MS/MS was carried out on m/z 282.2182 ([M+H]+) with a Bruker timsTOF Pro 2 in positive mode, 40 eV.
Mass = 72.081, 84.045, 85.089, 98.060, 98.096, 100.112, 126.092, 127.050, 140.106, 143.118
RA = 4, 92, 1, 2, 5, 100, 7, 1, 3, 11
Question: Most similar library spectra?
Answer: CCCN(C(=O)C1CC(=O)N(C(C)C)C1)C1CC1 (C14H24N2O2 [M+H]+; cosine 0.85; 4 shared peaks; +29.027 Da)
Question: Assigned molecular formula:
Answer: C15H27N3O2
Question: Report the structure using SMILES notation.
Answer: CC(C)(C)N1CC(NC(=O)N(CC)CC(=C)C)CC1=O
Question: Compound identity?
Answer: 1-(1-tert-butyl-5-oxopyrrolidin-3-yl)-3-ethyl-3-(2-methylprop-2-en-1-yl)urea
